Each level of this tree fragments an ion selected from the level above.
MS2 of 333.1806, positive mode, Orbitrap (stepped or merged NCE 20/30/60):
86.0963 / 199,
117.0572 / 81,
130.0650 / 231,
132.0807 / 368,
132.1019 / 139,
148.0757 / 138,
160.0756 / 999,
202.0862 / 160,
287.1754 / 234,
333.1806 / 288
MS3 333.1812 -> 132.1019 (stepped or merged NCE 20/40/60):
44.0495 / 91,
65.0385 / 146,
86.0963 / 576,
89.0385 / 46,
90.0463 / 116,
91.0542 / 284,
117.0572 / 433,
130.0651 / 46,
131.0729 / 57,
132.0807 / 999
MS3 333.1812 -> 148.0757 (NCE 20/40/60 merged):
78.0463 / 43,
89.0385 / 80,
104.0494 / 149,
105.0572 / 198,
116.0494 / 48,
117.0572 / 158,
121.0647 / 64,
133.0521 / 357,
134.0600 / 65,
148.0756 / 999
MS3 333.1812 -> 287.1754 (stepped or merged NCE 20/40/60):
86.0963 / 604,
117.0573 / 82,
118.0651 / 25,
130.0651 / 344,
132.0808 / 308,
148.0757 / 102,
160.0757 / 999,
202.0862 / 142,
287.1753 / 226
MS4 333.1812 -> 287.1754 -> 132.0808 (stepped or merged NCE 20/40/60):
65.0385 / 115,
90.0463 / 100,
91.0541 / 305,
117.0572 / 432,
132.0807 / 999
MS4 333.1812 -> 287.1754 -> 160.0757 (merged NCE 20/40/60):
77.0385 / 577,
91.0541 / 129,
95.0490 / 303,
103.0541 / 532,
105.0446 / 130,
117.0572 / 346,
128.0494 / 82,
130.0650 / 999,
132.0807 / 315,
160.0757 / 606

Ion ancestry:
C18H25N2O4+ -(C12H11NO2)-> C6H14NO2+
C18H25N2O4+ -(C9H15NO3)-> C9H10NO+
C18H25N2O4+ -(CH2O2)-> C17H23N2O2+ -(C8H13NO2)-> C9H10N+
C18H25N2O4+ -(CH2O2)-> C17H23N2O2+ -(C7H13NO)-> C10H10NO+
1. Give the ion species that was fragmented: [M+H]+
2. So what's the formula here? C18H24N2O4
3. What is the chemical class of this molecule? Amino acids, peptides, and analogues
4. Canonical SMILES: COc1cccc2ccn(CCC(=O)NC(CC(C)C)C(=O)O)c12
